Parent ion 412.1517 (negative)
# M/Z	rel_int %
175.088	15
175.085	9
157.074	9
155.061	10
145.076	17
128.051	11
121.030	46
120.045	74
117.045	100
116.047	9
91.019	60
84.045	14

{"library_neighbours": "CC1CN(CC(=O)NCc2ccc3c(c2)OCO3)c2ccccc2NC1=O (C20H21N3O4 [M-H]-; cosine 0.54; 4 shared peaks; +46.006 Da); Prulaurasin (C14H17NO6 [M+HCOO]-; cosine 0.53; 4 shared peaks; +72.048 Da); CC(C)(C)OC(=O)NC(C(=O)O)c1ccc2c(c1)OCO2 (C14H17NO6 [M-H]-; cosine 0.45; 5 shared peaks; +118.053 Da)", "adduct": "[M+HCOO]-", "formula": "C20H21N3O4", "smiles": "O=C(CNc1ccccc1N1CCCC1=O)NCc1ccc2c(c1)OCO2", "instrument": "Bruker timsTOF Pro 2", "collision_energy": "60 eV", "ccs": "193.0"}
